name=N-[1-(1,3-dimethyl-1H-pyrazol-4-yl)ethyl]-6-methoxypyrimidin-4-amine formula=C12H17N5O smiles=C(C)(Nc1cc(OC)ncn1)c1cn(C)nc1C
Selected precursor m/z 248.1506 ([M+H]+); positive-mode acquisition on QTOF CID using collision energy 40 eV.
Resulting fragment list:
{"peakList": {"123.0921": [100, "C7H11N2+"], "126.0665": [46, "C5H8N3O+"], "99.0556": 21, "82.0656": 6, "67.0297": [4, "C3H3N2+"], "152.0822": [3, "C7H10N3O+"], "111.0433": [3, "C4H5N3O+"], "80.0497": [2, "C5H6N+"]}}
